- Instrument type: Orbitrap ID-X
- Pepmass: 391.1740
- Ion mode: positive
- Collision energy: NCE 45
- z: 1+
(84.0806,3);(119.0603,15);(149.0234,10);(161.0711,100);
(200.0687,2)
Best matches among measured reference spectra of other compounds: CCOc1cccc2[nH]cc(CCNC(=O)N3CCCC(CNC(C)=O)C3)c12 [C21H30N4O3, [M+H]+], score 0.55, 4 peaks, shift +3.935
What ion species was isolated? [M+H]+
From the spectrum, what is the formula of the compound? C20H21F3N4O
Main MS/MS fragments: 161.0711 C9H9N2O+, 119.0603 C7H7N2+
Calculate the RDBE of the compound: 11
Is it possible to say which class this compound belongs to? Piperazines
Molecular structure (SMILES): O=c1[nH]c2ccccc2n1CCN1CCN(c2cccc(C(F)(F)F)c2)CC1
Proposed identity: Flibanserin
